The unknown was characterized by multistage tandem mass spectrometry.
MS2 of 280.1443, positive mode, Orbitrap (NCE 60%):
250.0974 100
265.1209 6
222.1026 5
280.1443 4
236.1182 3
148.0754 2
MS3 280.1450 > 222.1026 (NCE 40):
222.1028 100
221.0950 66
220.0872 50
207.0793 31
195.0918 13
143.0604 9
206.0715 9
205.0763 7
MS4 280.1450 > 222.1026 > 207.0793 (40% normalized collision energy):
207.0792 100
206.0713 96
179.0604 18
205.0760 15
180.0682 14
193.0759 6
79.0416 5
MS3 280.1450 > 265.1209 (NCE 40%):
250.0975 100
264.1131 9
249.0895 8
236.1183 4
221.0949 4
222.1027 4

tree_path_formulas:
C17H18N3O+ -(C3H6O)-> C14H12N3+ -(CH3)-> C13H9N3+
C17H18N3O+ -(CH3)-> C16H15N3O+
The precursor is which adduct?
[M+H]+
Candidate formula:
C17H17N3O
Which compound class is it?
Amines
Report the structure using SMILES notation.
COc1ccc(N(C)c2nc(C)nc3ccccc23)cc1
Q: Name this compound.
Verubulin
